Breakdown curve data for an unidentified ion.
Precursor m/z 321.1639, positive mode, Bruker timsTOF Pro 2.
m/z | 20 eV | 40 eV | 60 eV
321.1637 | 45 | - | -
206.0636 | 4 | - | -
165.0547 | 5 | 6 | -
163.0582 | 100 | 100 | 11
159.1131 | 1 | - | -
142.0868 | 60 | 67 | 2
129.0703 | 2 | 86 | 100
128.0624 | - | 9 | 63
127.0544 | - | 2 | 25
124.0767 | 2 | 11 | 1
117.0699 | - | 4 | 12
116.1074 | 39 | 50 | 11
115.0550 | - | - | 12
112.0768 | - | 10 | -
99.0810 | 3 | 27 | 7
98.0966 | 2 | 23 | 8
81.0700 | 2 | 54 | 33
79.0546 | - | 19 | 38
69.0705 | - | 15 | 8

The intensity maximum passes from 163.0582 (C10H11S+) at low energy to 129.0703 (C10H9+) at high energy.
Q: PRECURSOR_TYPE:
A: [M+H]+
Q: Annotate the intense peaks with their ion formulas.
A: 163.0582 C10H11S+, 142.0868 C7H12NO2+, 129.0703 C10H9+, 128.0624 C10H8+, 127.0544 C10H7+, 124.0767 C7H10NO+, 117.0699 C9H9+, 116.1074 C6H14NO+
Q: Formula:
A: C17H24N2O2S
Q: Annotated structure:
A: O=C(NCC1SCCc2ccccc21)N1CCC(CO)CC1
